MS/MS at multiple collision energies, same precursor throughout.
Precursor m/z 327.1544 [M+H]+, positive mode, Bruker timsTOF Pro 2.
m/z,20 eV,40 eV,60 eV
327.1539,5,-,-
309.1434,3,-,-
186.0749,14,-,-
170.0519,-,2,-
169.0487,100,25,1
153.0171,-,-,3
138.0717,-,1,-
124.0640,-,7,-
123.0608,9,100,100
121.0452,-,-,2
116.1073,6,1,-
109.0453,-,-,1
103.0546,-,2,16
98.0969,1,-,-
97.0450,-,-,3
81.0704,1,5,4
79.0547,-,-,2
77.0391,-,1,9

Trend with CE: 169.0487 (C9H10FS+) dominant early, 123.0608 (C8H8F+) dominant late.
FRAGMENTS: 186.0749 C9H13FNS+; 169.0487 C9H10FS+; 123.0608 C8H8F+; 103.0546 C8H7+
FORMULA: C16H23FN2O2S
SMILES: CSCc1cc(F)ccc1CNC(=O)NCC1CCC(O)C1
